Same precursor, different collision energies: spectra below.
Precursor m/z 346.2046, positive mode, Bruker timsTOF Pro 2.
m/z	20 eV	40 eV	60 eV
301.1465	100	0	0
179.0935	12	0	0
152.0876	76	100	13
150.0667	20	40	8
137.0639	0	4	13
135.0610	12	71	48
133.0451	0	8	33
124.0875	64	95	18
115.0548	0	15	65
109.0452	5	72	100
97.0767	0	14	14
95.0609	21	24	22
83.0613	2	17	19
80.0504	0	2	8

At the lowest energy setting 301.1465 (C16H18FN4O+) is the base peak; at the highest, 109.0452 (C7H6F+) is.
{"adduct": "[M+H]+", "fragments": "301.1465 C16H18FN4O+, 179.0935 C8H11N4O+, 152.0876 C9H11FN+, 150.0667 C7H8N3O+, 137.0639 C8H8FN+, 135.0610 C9H8F+, 133.0451 C9H6F+, 124.0875 C6H10N3+", "formula": "C18H24FN5O", "smiles": "CN(C)C(CNC(=O)NC1CC1c1ccc(F)cc1)c1cnn(C)c1", "name": "1-[2-(dimethylamino)-2-(1-methyl-1H-pyrazol-4-yl)ethyl]-3-[(1R,2S)-2-(4-fluorophenyl)cyclopropyl]urea"}
